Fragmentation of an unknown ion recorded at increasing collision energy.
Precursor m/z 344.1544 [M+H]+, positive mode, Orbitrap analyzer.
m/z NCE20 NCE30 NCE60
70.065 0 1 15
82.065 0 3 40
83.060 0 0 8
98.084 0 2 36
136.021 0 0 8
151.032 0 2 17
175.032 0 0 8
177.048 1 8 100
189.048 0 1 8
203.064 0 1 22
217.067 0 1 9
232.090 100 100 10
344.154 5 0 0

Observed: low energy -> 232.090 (C12H14N3S+) base peak; high energy -> 177.048 (C9H9N2S+) base peak.
{"fragments": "232.090 C12H14N3S+, 203.064 C11H11N2S+, 177.048 C9H9N2S+, 151.032 C7H7N2S+, 98.084 C5H10N2+, 82.065 C5H8N+, 70.065 C4H8N+", "formula": "C17H21N5OS", "name": "3-(4-{[3-(propan-2-yl)-1,2,4-oxadiazol-5-yl]methyl}piperazin-1-yl)-1,2-benzothiazole", "smiles": "CC(C)c1noc(CN2CCN(c3nsc4ccccc34)CC2)n1"}
